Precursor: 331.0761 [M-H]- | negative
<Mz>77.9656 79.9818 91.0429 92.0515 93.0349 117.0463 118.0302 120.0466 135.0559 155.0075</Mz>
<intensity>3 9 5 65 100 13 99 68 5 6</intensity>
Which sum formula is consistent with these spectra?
C16H16N2O4S
Connectivity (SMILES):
NS(=O)(=O)c1ccc(C(=O)NC2CCOc3ccccc32)cc1
Compound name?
N-(3,4-dihydro-2H-1-benzopyran-4-yl)-4-sulfamoylbenzamide
Which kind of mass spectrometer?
Bruker timsTOF Pro 2
Energy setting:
60 eV
Collision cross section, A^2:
189.0
